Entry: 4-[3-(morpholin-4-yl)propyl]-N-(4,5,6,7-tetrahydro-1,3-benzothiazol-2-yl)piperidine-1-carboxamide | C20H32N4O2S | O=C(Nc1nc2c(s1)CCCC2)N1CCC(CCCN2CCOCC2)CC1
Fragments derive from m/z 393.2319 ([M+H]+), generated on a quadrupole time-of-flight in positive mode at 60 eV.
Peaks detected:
strong (>30%): 181.0440 [C8H9N2OS+] 126.1284 [C8H16N+]
medium (5-30%): 153.0122 [C6H5N2OS+]
weak (<5%): 138.9969 [C5H3N2OS+] 239.1755 [C13H23N2O2+] 100.0767 [C5H10NO+] 196.1698 [C12H22NO+] 79.0554 [C6H7+] 88.0766 [C4H10NO+]
Ion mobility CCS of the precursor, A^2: 194.4
